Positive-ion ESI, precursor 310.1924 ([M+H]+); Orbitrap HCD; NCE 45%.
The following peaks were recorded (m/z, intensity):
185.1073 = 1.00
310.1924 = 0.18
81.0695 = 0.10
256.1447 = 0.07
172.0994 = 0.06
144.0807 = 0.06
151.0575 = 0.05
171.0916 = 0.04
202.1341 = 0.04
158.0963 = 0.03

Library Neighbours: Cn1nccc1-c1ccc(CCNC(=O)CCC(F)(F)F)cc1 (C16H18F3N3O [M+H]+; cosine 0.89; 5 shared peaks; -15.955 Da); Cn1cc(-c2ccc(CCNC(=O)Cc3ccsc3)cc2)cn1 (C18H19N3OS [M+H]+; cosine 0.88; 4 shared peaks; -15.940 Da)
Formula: C19H23N3O
Smiles: Cn1nccc1-c1ccc(CCNC(=O)C2CC=CCC2)cc1
